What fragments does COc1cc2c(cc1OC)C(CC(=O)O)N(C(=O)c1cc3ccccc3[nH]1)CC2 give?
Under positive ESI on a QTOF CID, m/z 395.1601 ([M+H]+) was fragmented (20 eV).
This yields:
strong (>30%): 144.045 [C9H6NO+] 192.103 [C11H14NO2+] 216.103 [C13H14NO2+] 260.093 [C14H14NO4+] 335.140 [C20H19N2O3+] 377.151 [C22H21N2O4+]
medium (5-30%): 208.134 [C12H18NO2+] 217.100 234.113 [C13H16NO3+] 252.124 [C13H18NO4+] 351.171 [C21H23N2O3+] 395.160 [C22H23N2O5+]
Ion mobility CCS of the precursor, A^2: 199.4
